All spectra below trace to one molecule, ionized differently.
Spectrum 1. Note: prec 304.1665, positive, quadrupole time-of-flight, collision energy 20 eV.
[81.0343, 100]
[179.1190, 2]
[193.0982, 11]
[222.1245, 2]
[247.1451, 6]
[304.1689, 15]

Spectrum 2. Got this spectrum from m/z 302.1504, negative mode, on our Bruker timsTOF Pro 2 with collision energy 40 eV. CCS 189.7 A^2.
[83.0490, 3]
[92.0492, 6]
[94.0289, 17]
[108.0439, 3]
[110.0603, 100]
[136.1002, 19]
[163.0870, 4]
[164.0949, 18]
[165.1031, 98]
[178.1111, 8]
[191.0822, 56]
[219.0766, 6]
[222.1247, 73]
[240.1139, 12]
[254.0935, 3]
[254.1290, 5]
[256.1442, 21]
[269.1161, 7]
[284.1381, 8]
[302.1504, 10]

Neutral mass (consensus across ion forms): 303.1592 from 304.1665 as [M+H]+; 303.1577 from 302.1504 as [M-H]-
Molecular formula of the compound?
C16H21N3O3
Identify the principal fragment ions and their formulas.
from the [M-H]- precursor, 256.1442 C15H18N3O-; 222.1247 C11H16N3O2-; 191.0822 C10H11N2O2-; 165.1031 C9H13N2O-; 110.0603 C6H8NO-
Any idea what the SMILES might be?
Cc1nc(C(C)(C)C)[nH]c(=O)c1C(=O)N(C)Cc1ccco1
